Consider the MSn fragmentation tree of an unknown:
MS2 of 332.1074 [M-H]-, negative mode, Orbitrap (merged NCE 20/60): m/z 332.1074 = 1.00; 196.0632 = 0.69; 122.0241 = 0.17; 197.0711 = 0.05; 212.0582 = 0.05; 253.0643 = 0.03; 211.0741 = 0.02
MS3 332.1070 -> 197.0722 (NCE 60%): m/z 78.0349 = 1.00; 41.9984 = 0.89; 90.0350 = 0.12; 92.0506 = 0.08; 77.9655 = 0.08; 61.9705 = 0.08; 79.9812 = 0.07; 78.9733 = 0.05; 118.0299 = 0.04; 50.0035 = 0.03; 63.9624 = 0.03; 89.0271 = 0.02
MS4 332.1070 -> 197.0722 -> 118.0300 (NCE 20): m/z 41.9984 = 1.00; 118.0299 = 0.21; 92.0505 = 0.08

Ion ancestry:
C16H18N3O3S- -(C4H9NO2S)-> C12H9N2O- -(C5H5N)-> C7H4NO-
Q: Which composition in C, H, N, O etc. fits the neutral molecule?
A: C16H19N3O3S
Q: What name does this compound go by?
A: N-[4-(tert-butylsulfamoyl)phenyl]pyridine-4-carboxamide
Q: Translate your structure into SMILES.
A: CC(C)(C)NS(=O)(=O)c1ccc(NC(=O)c2ccncc2)cc1
